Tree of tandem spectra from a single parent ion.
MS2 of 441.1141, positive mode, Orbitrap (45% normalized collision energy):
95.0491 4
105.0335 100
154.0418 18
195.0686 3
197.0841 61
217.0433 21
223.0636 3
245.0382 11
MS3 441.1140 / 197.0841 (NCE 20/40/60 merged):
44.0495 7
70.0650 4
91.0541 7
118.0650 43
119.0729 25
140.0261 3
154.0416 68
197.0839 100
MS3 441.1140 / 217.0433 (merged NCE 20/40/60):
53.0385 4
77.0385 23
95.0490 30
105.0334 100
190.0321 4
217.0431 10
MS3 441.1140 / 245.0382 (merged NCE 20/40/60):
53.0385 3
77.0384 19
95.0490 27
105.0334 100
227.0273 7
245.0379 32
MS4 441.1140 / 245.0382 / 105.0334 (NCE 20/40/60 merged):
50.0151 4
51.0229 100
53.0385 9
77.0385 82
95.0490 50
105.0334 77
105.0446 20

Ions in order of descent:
C22H22ClN4O2S+, minus C12H8N2O2S gives C10H14ClN2+
C22H22ClN4O2S+, minus C11H13ClN2O gives C11H9N2OS+
C22H22ClN4O2S+, minus C10H13ClN2 gives C12H9N2O2S+, minus C5H4N2OS gives C7H5O+
Question: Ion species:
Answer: [M+H]+
Question: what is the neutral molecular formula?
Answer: C22H21ClN4O2S
Question: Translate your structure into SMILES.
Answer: O=C(Nc1nc(CC(=O)N2CCN(c3ccccc3Cl)CC2)cs1)c1ccccc1
